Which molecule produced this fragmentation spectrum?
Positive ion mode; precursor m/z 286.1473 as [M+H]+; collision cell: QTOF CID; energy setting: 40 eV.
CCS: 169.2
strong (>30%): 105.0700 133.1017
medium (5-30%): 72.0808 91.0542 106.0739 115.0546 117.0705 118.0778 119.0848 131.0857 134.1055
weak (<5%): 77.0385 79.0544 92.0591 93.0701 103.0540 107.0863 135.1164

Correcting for [M+H]+, the parent compound comes out at 286.1473 - 1.0073 = 285.1400 Da.
Accurate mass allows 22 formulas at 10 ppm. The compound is C14H23NO3S (+0.6 ppm, 4 rings plus double bonds).
Assign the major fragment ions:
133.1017 C10H13+, loss of C4H11NO3S
131.0857 C10H11+, loss of C4H13NO3S
119.0848 C9H11+, loss of C5H13NO3S
118.0778 C9H10+, loss of C5H14NO3S
117.0705 C9H9+, loss of C5H15NO3S
115.0546 C9H7+, loss of C5H17NO3S
72.0808 C4H10N+, loss of C10H14O3S
Top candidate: N-(1-hydroxybutan-2-yl)-2,3,5,6-tetramethylbenzene-1-sulfonamide, C14H23NO3S, SMILES CCC(CO)NS(=O)(=O)c1c(C)c(C)cc(C)c1C
